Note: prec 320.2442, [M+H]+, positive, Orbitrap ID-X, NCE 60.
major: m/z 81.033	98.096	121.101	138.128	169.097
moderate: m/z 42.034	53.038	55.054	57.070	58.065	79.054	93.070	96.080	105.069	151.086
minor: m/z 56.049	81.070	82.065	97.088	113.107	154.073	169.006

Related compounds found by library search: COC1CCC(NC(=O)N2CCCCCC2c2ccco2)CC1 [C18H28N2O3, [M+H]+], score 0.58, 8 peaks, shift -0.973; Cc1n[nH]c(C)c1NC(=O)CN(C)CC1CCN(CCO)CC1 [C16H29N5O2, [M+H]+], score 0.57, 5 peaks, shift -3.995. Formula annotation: C17H29N5O. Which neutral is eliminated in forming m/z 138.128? C8H14N4O. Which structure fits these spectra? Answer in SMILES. CC1(C)CC(=NNC(=O)c2cc(C(C)(C)C)[nH]n2)CC(C)(C)N1.
